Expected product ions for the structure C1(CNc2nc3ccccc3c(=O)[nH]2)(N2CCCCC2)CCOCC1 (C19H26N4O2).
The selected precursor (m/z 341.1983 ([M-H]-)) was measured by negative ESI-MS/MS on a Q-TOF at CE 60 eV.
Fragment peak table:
LARGE [over 30%]: 226.100 [C13H12N3O-], 107.062 [C6H7N2-], 159.042
MEDIUM [5 to 30%]: 116.039 [C7H4N2-], 160.051 [C8H6N3O-], 117.045 [C7H5N2-], 172.052 [C9H6N3O-], 199.089 [C12H11N2O-], 256.107, 144.031
SMALL [up to 5%]: 222.158, 158.051 [C9H6N2O-], 91.031, 256.103
CCS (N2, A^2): 187.0
